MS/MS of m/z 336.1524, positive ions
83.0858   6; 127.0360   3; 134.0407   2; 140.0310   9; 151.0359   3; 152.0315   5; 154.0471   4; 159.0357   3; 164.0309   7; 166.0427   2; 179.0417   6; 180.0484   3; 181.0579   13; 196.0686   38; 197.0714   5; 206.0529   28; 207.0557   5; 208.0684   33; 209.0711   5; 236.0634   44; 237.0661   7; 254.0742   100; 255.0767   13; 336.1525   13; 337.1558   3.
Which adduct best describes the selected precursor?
[M+H]+
Possible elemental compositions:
C12H17N9O3 (-0.9 ppm), C8H21F3N7O2P (+1.4 ppm), C17H19F2N3O2 (+1.8 ppm), C12H20ClF2N7 (+4.3 ppm); 45 CHNOPSFCl formulas within 10 ppm
Empirical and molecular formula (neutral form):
C17H19F2N3O2
Annotate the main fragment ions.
254.0742 C11H10F2N3O2+, 236.0634 C11H8F2N3O+, 208.0684 C10H8F2N3+, 206.0529 C10H6F2N3+, 196.0686 C9H8F2N3+, 181.0579 C9H7F2N2+, 179.0417 C9H5F2N2+, 164.0309 C9H4F2N+
Structure, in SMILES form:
O=C(COC1CCCCC1)Nc1cc(-c2c(F)cccc2F)[nH]n1
Instrument:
Bruker timsTOF Pro 2
CE:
stepped 20/40/60 eV
Collision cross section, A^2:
182.7
